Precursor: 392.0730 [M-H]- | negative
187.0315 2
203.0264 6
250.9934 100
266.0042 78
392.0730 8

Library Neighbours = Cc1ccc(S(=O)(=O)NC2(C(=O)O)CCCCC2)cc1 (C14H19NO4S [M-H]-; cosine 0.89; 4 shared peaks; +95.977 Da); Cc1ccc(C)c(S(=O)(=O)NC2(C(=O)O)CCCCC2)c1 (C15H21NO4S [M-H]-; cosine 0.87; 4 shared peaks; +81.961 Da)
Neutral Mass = 393.0802
Formula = C19H20ClNO4S
Smiles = O=C(O)C1(NS(=O)(=O)c2ccc(-c3ccc(Cl)cc3)cc2)CCCCC1
Instrument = Orbitrap ID-X
Collision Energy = NCE 30%
